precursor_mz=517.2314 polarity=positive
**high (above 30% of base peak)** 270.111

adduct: [2M+Na]+
formula: C14H17NO3
precursor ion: C28H34N2NaO6+
instrument: Bruker timsTOF Pro 2
collision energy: 20 eV
ccs: 228.0
